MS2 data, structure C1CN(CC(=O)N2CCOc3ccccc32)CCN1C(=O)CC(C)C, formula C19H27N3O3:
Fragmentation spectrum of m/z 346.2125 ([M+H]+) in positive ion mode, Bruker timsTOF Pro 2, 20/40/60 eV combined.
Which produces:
[346.213:65] "C19H28N3O3+"
[262.155:33] "C14H20N3O2+"
[183.150:100] "C10H19N2O+"
[154.124:4] "C9H16NO+"
[128.108:6] "C7H14NO+"
[99.092:93] "C5H11N2+"
[85.065:4] "C5H9O+"
[84.068:4] "C4H8N2+"
[70.065:11] "C4H8N+"
Ion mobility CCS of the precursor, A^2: 192.2
